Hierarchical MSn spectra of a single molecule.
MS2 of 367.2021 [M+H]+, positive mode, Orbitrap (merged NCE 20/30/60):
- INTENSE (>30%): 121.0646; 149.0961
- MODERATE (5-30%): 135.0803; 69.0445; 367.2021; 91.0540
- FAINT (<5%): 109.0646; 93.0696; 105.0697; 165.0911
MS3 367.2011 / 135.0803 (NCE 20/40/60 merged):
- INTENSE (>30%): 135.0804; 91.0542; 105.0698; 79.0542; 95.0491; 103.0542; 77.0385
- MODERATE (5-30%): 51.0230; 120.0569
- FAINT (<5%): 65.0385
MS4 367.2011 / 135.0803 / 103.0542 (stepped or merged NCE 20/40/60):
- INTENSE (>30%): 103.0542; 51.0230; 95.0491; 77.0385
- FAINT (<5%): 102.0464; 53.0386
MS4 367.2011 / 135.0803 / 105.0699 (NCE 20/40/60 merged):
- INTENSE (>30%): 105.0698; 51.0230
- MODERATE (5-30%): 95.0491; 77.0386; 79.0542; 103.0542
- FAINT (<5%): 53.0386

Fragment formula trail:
C22H27N2O3+, minus C13H16N2O2 gives C9H11O+, minus CH4O gives C8H7+
C22H27N2O3+, minus C13H16N2O2 gives C9H11O+, minus CH2O gives C8H9+
Q: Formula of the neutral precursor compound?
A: C22H26N2O3
Q: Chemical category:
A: Benzene and substituted derivatives / Benzylethers
Q: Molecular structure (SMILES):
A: COc1ccc(CCCOC(Cn2ccnc2)c2ccc(OC)cc2)cc1
